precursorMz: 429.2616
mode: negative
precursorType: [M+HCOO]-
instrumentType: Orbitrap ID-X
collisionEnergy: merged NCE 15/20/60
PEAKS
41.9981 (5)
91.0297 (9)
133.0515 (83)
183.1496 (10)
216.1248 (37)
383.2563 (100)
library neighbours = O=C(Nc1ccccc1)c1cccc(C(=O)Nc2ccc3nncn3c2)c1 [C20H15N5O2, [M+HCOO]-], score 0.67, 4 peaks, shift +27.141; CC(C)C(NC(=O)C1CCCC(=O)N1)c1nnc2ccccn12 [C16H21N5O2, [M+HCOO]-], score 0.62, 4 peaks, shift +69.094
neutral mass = 384.2638
formula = C21H32N6O
fragments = 383.2563 C21H31N6O-; 216.1248 C11H14N5-; 133.0515 C6H5N4-
diagnostic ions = 41.9981 = cyanate
smiles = CC(C)CN1CCCC(C(=O)NCC(Nc2ncnn3cccc23)C2CC2)C1
